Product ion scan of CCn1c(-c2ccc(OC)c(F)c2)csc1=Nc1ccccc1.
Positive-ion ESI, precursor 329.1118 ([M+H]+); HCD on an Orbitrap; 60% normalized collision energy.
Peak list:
INTENSE, 30-100%: 286.0573 [C15H11FN2OS+]; 299.0651 [C16H12FN2OS+]; 285.0494 [C15H10FN2OS+]; 168.0039; 301.0806 [C16H14FN2OS+]; 300.0727 [C16H13FN2OS+]; 149.0292; 258.0620 [C14H11FN2S+]; 198.0383; 152.0505; 183.0275. MODERATE, 5-30%: 139.0553.
